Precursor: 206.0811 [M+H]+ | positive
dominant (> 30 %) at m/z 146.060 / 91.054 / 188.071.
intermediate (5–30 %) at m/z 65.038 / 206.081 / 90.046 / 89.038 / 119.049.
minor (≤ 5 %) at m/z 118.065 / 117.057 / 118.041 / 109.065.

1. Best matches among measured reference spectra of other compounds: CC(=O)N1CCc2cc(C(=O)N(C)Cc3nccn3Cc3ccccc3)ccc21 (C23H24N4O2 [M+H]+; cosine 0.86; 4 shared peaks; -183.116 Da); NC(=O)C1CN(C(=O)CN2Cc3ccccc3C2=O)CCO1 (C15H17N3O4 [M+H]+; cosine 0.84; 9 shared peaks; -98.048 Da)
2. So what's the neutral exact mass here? 205.0739
3. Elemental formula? C11H11NO3
4. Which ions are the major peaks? 188.071 C11H10NO2+; 146.060 C9H8NO+; 91.054 C7H7+; 90.046 C7H6+; 89.038 C7H5+
5. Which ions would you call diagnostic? 91.054 = benzyl/tropylium
6. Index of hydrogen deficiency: 7
7. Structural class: Isoindoles and derivatives
8. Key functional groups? carboxylic acid; lactam; benzene ring
9. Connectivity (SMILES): O=C(O)CCN1Cc2ccccc2C1=O
10. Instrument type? Orbitrap ID-X, MSn scans merged into one pseudo-MS2
11. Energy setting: stepped or merged NCE 15/20/30/40/60
